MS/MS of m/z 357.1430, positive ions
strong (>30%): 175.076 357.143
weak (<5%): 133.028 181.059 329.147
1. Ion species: [M+H]+
2. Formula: C17H19F3N2O3
3. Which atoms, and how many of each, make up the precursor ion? C17H20F3N2O3+
4. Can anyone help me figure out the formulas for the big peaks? 175.076 C11H11O2+
5. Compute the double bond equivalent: 8
6. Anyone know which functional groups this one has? amide; lactam; benzene ring; piperazine; trifluoromethyl
7. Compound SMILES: FC(F)(F)CN1CCN(C(=O)c2cccc3c2OCC3(C)C)CC1=O
8. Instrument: Bruker timsTOF Pro 2
9. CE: 20 eV
10. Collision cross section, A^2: 180.8
